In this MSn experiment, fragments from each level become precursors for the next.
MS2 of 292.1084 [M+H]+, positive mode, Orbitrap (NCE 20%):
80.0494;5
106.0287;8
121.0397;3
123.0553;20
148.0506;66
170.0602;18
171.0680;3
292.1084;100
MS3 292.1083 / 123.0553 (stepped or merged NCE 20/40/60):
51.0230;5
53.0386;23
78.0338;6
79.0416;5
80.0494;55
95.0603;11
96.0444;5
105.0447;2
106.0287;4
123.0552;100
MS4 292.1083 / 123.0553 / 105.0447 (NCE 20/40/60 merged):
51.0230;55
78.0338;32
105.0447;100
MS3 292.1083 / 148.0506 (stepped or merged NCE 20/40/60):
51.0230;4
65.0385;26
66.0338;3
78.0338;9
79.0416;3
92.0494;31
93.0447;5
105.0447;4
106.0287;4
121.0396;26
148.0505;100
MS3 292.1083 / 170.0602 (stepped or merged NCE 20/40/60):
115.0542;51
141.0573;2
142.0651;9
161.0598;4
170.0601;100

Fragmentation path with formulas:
C17H14N3O2+, minus C11H7NO gives C6H7N2O+, minus H2O gives C6H5N2+
C17H14N3O2+, minus C10H8O gives C7H6N3O+
C17H14N3O2+, minus C6H6N2O gives C11H8NO+
{"formula": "C17H13N3O2", "smiles": "O=C(NN=Cc1c(O)ccc2ccccc12)c1ccncc1"}
